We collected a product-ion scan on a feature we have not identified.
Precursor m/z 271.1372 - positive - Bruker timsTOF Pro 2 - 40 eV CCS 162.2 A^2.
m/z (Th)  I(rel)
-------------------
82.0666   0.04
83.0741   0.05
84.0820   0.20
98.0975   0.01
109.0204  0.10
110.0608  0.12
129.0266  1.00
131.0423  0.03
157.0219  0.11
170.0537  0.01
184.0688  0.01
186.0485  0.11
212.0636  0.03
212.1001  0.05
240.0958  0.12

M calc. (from [M+H]+): 271.1372 - 1.0073 = 270.1299 Da
Even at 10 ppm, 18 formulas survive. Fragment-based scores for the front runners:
C7H22N6OS2 +1.0 ppm, 92%
C12H16F2N4O +2.6 ppm, 99%
C9H23ClN4OS +6.7 ppm, 92%
On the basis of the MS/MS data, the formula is C12H16F2N4O (+2.6 ppm; 6 rings and double bonds).
What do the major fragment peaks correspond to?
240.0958 C11H12F2N3O+, loss of methylamine (CH5N)
186.0485 C7H6F2N3O+, loss of C5H11N
157.0219 C6H3F2N2O+, loss of C6H14N2
129.0266 C5H3F2N2+, loss of C7H14N2O
110.0608 C6H8NO+, loss of C6H9F2N3
84.0820 C5H10N+, loss of C7H7F2N3O; tetrahydropyridinium (piperidine type)
83.0741 C5H9N+, loss of C7H8F2N3O
These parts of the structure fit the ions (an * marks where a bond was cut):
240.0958 *C1CCCN(C(=O)c2cc(C(F)F)ncn2)C1
157.0219 *C(=O)c1cc(C(F)F)ncn1
129.0266 *c1cc(C(F)F)ncn1
110.0608 *C(=O)N1CCCC(*)C1
Annotation: CNC1CCCN(C(=O)c2cc(C(F)F)ncn2)C1, C12H16F2N4O
